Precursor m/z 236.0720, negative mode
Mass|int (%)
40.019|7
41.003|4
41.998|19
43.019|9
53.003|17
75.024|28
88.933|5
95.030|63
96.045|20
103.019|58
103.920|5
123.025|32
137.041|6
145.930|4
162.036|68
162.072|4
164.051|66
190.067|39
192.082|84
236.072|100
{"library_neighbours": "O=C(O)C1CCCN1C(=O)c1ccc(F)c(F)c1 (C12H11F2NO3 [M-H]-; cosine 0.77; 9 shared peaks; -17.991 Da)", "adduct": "[M-H]-", "formula": "C12H12FNO3", "precursor_ion": "C12H11FNO3-", "smiles": "c1(C(=O)N2CCCC2C(=O)O)ccc(F)cc1", "instrument": "Orbitrap ID-X, MSn scans merged into one pseudo-MS2", "collision_energy": "merged NCE 20/30/40/60"}
